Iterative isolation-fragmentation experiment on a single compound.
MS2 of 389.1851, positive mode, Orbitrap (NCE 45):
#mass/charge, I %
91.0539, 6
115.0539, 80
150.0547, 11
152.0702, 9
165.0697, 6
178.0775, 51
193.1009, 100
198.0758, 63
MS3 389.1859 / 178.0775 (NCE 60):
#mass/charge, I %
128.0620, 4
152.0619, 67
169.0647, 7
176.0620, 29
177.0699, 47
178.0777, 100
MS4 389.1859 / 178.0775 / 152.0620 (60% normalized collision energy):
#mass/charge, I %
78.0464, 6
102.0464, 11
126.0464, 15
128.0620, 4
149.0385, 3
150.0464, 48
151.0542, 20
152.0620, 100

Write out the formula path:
C24H25N2O3+, minus C10H15N2O3 gives C14H10+, minus C2H2 gives C12H8+
Adduct	[M+H]+
Formula	C24H24N2O3
Smiles	O=C(c1coc(C2CCOCC2)n1)N1Cc2ccccc2C(c2ccccc2)C1
